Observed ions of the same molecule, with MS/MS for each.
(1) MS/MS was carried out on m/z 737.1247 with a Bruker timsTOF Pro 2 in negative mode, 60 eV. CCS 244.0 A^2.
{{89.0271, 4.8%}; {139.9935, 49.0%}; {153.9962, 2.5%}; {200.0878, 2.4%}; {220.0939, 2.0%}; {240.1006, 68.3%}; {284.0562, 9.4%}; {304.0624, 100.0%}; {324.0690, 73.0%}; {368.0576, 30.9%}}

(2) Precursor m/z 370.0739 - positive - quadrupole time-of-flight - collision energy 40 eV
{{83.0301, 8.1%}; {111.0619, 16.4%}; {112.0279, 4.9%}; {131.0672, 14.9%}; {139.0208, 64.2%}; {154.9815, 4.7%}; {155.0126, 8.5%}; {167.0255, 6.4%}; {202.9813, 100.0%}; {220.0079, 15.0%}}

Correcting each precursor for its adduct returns 369.0660 from 737.1247 as [2M-H]-, 369.0666 from 370.0739 as [M+H]+.
1. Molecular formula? C14H15F4NO4S
2. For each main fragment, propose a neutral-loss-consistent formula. from the [2M-H]- precursor, 304.0624 C13H13F3NO2S-, 284.0562 C13H12F2NO2S-
3. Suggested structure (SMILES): O=C(O)c1ccc(S(=O)(=O)NC2CCCCC2C(F)(F)F)c(F)c1
